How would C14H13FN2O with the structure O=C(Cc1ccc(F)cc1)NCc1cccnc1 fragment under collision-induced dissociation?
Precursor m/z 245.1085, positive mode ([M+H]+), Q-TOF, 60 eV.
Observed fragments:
peak_mz  Relative  Ion
109.046  999  C7H6F+
107.061  217
93.058  538
92.050  477
91.042  27  C6H5N+
89.039  31  C7H5+
83.030  359
80.050  216
79.042  96  C5H5N+
78.035  25
Collision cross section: 159.1
